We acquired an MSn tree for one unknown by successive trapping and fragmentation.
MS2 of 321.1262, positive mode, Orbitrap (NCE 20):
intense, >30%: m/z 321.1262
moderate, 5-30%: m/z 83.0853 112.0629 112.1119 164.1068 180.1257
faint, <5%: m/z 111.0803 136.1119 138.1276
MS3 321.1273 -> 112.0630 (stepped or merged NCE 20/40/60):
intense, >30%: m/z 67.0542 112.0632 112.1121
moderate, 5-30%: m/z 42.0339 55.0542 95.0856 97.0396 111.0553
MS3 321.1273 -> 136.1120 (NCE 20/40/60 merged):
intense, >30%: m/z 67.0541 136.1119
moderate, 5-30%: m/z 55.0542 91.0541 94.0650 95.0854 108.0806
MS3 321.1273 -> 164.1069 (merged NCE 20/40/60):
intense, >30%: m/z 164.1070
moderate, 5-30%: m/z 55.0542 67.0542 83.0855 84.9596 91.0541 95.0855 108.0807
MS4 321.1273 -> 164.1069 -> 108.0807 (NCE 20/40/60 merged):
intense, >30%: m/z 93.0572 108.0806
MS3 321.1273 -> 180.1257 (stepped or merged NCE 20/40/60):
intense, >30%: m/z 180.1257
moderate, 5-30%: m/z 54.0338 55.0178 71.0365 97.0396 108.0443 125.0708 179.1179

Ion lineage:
C16H21N2O3S+ -(C11H13O2S)-> C5H8N2O+
C16H21N2O3S+ -(C7H7NO3S)-> C9H14N+
C16H21N2O3S+ -(C6H7NO2S)-> C10H14NO+ -(C3H4O)-> C7H10N+
C16H21N2O3S+ -(C6H5O2S)-> C10H16N2O+
1. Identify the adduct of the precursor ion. [M+H]+
2. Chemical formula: C16H20N2O3S
3. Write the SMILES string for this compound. c1ccccc1S(=O)(=O)Nc1onc(C2CCCCC2)c1C
